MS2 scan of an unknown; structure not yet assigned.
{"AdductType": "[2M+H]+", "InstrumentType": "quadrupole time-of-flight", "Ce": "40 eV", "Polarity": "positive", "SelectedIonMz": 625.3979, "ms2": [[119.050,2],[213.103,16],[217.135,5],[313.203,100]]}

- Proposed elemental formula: C18H24N4O
- Name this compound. 1-{3-[(3,5-dimethyl-1H-pyrazol-1-yl)methyl]benzoyl}-3-methylpiperazine
- Elucidated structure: Cc1cc(C)n(Cc2cccc(C(=O)N3CCNC(C)C3)c2)n1
